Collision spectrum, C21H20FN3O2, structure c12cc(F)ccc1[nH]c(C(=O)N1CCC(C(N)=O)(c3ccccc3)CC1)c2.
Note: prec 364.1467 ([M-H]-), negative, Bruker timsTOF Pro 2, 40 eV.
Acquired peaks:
strong (>30%): 134.042 [C8H5FN-] 321.141 [C20H18FN2O-]
medium (5-30%): 177.047 [C9H6FN2O-]
weak (<5%): 133.033 [C8H4FN-] 203.063 [C11H8FN2O-] 215.063 [C12H8FN2O-] 293.146 [C19H18FN2-]
Collision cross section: 187.0
